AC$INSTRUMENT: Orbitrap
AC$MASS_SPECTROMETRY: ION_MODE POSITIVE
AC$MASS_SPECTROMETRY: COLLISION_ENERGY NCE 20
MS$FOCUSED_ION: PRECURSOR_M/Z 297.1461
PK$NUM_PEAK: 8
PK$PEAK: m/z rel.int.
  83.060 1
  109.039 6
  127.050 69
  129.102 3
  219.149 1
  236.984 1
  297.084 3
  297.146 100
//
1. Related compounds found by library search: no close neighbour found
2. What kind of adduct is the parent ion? [M+H]+
3. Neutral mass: 296.1386
4. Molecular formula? C15H16N6O
5. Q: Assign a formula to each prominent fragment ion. 109.039 C5H5N2O+
6. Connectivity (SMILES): Cc1cc(C)n(-c2ccc(NC(=O)c3cn(C)cn3)cn2)n1
